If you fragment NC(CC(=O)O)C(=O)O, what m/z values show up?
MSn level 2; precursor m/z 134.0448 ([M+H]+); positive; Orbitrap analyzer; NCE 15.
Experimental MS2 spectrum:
- Strong, >30%: 74.0237 [C2H4NO2+] 88.0395 [C3H6NO2+]
- Medium, 5-30%: 43.0180 [C2H3O+] 46.0288 [CH4NO+] 116.0346 [C4H6NO3+] 134.0453 [C4H8NO4+]
